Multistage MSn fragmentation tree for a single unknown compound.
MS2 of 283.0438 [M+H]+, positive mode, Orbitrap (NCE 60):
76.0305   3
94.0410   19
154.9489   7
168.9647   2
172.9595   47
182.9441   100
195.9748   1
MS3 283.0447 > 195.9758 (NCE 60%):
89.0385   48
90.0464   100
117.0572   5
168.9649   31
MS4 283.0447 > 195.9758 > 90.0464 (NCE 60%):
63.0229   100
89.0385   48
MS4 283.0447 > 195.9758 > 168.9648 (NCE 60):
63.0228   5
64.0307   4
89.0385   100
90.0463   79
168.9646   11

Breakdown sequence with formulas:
C12H16BrN2O+ -(C4H9NO)-> C8H7BrN+ -(CHN)-> C7H6Br+
Q: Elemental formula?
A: C12H15BrN2O
Q: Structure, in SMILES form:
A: NCC1CCN(C(=O)c2ccc(Br)cc2)C1
